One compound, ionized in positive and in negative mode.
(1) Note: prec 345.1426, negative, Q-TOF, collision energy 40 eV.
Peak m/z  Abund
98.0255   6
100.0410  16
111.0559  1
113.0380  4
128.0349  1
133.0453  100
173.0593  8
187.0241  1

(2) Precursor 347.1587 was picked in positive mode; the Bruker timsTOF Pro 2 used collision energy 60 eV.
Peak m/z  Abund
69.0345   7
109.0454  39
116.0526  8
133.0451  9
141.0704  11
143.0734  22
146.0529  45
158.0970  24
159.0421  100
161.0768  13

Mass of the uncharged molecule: 346.1499 from 345.1426 as [M-H]-; 346.1514 from 347.1587 as [M+H]+.
Formula	C16H21F3N2O3
Fragments	from the [M+H]+ precursor, 159.0421 C8H6F3+, 133.0451 C9H6F+, 69.0345 C4H5O+
Smiles	CC(NC(=O)NC1COCC1O)C(C)c1ccccc1C(F)(F)F
